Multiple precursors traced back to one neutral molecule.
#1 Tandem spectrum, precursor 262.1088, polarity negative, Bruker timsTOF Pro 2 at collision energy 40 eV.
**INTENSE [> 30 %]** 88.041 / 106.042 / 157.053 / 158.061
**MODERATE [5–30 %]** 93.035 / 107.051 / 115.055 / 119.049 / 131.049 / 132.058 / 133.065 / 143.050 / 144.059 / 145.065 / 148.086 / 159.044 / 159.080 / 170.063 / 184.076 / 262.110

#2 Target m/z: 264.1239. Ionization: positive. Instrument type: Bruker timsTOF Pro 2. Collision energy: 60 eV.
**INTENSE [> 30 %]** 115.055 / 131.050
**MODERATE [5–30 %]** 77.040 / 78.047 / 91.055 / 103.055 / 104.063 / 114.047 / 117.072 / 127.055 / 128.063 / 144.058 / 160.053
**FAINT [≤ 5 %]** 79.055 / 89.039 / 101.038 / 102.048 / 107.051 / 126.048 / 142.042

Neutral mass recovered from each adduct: 263.1161 from 262.1088 as [M-H]-; 263.1166 from 264.1239 as [M+H]+.
1. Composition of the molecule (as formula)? C14H17NO4
2. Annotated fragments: from the [M+H]+ precursor, 131.050 C9H7O+; 127.055 C10H7+; 115.055 C9H7+; 103.055 C8H7+; 91.055 C7H7+
3. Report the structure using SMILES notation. COc1ccccc1C1CC1C(=O)NC(C)C(=O)O
4. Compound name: (2R)-2-{[2-(2-methoxyphenyl)cyclopropyl]formamido}propanoic acid
